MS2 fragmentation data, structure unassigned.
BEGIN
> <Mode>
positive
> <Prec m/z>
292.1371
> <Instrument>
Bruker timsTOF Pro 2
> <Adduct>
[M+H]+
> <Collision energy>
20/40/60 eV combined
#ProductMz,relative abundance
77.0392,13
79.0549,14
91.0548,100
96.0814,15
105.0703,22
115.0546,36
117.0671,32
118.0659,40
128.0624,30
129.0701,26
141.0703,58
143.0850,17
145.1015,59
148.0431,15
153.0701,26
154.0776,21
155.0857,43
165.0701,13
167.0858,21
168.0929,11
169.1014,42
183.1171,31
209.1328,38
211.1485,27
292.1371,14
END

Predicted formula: C16H21NO2S
Q: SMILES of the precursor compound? C#CCCCS(=O)(=O)N1CC(C)(C)C1c1ccccc1
